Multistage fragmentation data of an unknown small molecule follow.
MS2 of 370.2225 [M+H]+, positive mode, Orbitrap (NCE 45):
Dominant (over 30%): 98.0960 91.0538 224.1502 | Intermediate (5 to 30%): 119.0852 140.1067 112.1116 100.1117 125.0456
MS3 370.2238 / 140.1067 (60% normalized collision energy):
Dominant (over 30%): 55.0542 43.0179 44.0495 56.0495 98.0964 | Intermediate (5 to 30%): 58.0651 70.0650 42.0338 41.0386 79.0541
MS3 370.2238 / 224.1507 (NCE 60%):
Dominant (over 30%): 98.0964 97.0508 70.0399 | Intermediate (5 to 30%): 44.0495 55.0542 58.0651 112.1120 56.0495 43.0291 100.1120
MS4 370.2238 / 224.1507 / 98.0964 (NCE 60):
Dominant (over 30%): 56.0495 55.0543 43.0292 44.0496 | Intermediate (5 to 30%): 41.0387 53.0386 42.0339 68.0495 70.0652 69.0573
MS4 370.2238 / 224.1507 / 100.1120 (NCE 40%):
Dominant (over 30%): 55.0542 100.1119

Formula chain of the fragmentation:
C20H28N5O2+, minus C12H14N4O gives C8H14NO+
C20H28N5O2+, minus C10H10O gives C10H18N5O+, minus C4H6N4O gives C6H12N+
C20H28N5O2+, minus C10H10O gives C10H18N5O+, minus C4H4N4O gives C6H14N+
Top-ranked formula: C20H27N5O2. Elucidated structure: CCC(C(=O)Nc1ncn(CC(=O)N2CCCCCC2)n1)c1ccccc1.
